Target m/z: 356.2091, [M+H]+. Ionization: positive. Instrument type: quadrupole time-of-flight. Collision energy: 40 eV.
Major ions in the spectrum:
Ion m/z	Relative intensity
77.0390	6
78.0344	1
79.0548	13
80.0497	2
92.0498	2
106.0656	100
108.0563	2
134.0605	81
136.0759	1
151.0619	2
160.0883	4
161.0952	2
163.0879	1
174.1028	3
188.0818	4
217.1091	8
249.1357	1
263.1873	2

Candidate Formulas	C16H34FNO2S2 (+0.9 ppm), C19H25N5O2 (+2.8 ppm), C14H23F2N9 (-7.4 ppm), C17H24F3N5 (+9.7 ppm); 33 CHNOPSFCl formulas within 10 ppm
Formula	C19H25N5O2
Fragments	217.1091 C11H13N4O+; 134.0605 C8H8NO+; 106.0656 C7H8N+; 79.0548 C6H7+; 77.0390 C6H5+
Groups	amide, methoxy, pyrrolidine
Smiles	COCc1n[nH]c(C2CN(C(=O)c3cccn3C3CC3)CC2C2CC2)n1
